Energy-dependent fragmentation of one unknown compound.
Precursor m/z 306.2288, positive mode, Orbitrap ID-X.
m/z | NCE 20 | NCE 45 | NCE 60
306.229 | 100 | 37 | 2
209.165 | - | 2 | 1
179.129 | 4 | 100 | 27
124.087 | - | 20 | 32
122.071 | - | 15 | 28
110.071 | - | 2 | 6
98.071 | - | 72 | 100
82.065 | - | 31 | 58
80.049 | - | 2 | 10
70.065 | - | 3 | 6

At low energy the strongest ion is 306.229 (C16H28N5O+), but at high energy 98.071 (C4H8N3+) outgrows it.
- Which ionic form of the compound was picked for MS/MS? [M+H]+
- Based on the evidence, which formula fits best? C16H27N5O
- Proposed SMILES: Cn1ccnc1N1CCN(CC(=O)NC2CCCCC2)CC1
